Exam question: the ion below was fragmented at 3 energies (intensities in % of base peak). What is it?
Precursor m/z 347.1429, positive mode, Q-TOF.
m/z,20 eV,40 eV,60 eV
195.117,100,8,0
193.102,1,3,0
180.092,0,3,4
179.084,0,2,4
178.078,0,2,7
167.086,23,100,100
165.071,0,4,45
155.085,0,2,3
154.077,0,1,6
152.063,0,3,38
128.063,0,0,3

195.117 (C15H15+) dominates at low energy and 167.086 (C13H11+) at high energy.
ADDUCT	[M+H]+
FORMULA	C18H22N2O3S
SMILES	CNS(=O)(=O)CC(=O)NC(C)Cc1ccc(-c2ccccc2)cc1
